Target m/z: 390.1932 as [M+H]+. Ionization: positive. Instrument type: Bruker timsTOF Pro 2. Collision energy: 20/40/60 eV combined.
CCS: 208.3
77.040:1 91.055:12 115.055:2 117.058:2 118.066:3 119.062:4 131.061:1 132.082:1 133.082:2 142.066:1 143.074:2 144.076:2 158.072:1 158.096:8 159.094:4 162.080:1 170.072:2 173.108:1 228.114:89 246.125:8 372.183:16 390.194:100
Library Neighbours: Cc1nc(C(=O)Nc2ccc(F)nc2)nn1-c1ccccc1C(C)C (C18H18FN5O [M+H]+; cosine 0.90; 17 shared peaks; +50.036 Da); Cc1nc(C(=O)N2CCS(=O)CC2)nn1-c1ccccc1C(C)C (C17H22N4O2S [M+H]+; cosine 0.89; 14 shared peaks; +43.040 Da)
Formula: C22H23N5O2
Smiles: Cc1nc(C(=O)Nc2ccc3c(c2)CCC(=O)N3)nn1-c1ccccc1C(C)C
Name: 5-methyl-N-(2-oxo-1,2,3,4-tetrahydroquinolin-6-yl)-1-[2-(propan-2-yl)phenyl]-1H-1,2,4-triazole-3-carboxamide
